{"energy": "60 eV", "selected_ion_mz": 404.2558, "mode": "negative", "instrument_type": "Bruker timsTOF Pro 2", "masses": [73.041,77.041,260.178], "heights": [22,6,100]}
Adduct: [M+HCOO]-
Formula: C21H33N3O2
Fragments: 260.178 C15H22N3O-, 77.041 C6H5-, 73.041 C2H5N2O-
Smiles: CC(NC(=O)CNC(=O)CC(C)(C)C)C1CCN(Cc2ccccc2)C1
